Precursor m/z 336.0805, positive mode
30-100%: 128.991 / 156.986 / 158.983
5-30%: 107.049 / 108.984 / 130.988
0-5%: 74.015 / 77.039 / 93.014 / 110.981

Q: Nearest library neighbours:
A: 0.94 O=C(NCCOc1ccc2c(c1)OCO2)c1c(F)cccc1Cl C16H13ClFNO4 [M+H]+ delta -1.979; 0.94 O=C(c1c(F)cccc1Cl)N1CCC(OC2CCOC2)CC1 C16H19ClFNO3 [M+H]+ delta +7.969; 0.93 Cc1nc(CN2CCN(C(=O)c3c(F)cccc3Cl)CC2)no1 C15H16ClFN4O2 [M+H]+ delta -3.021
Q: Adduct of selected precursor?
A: [M+H]+
Q: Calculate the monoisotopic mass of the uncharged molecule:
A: 335.0724
Q: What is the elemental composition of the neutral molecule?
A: C17H15ClFNO3
Q: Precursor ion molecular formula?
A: C17H16ClFNO3+
Q: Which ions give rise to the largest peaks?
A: 156.986 C7H3ClFO+; 128.991 C6H3ClF+; 108.984 C6H2Cl+
Q: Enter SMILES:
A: CC(Cc1ccc(NC(=O)c2ccc(Cl)cc2F)cc1)C(=O)O
Q: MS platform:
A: Bruker timsTOF Pro 2
Q: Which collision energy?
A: 60 eV
Q: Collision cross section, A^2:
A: 179.1
